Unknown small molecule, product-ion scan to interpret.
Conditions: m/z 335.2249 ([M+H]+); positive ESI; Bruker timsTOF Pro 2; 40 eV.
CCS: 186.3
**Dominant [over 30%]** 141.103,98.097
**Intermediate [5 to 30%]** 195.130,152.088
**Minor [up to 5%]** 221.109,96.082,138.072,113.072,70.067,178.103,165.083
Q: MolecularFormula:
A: C18H27FN4O
Q: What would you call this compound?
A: 4-(2-fluorophenyl)-2-methyl-N-(1-methylpiperidin-4-yl)piperazine-1-carboxamide
Q: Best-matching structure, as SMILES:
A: CC1CN(c2ccccc2F)CCN1C(=O)NC1CCN(C)CC1
